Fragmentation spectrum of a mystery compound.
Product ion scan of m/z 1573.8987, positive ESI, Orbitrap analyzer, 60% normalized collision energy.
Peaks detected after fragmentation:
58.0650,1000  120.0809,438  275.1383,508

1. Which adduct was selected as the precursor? [M+H]+
2. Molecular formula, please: C77H120N16O19
3. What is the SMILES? CCC(C)(NC(=O)C(CCC(N)=O)NC(=O)C1CC(O)CN1C(=O)C(C)(C)NC(=O)C(C)(C)NC(=O)C(CC(C)C)NC(=O)CNC(=O)C(NC(=O)C(C)(C)NC(=O)C(C)(C)NC(=O)C(C)(C)NC(=O)C(Cc1ccccc1)NC(C)=O)C(C)C)C(=O)N1CC(O)CC1C(=O)NC(C)(C)C(=O)NC(CO)Cc1ccccc1
4. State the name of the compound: Emerimicin IV
5. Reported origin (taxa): Emericellopsis minima
